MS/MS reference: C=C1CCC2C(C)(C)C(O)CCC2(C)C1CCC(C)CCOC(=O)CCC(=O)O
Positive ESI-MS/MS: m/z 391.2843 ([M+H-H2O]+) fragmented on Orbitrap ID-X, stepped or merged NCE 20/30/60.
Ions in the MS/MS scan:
strong (>30%): 81.0696 93.0696 95.0852 105.0695 107.0853 121.1010 135.1165 149.1322 163.1483 273.2583 391.2856
medium (5-30%): 191.0707
